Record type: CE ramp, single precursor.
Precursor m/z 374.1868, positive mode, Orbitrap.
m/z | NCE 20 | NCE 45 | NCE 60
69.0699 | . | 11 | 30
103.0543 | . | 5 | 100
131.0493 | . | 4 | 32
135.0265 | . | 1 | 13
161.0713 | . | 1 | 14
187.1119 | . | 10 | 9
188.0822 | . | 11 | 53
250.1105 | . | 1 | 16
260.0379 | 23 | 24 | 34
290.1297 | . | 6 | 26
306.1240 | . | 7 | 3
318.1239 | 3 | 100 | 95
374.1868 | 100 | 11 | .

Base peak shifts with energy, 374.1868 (C23H24N3O2+) first, then 103.0543 (C8H7+) at the top of the ramp.
{"adduct": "[M+H]+", "formula": "C23H23N3O2", "smiles": "COc1ccc(-n2nc(-c3ccc4c(c3)CCC(C)(C)O4)cc2CC#N)cc1", "name": "[3-(2,2-dimethyl-3,4-dihydro-2H-chromen-6-yl)-1-(4-methoxyphenyl)-1H-pyrazol-5-yl]acetonitrile"}
